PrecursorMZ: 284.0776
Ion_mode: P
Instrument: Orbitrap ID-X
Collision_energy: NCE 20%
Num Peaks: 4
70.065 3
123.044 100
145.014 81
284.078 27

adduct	[M+H-H2O]+
candidate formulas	C13H19NO3S2 (+0.8 ppm), C10H20FNO4S2 (-3.0 ppm), C7H17Cl2N7O2 (-4.0 ppm), C10H17F2NO5S (+4.4 ppm); 21 CHNOPSFCl formulas within 5 ppm
formula	C13H19NO3S2
fragments	145.014 C6H9S2+, 123.044 C7H7O2+, 70.065 C4H8N+
groups	amide, alcohol, thioether, furan
smiles	Cc1cc(C(=O)NCC2(O)CSCCSC2)c(C)o1
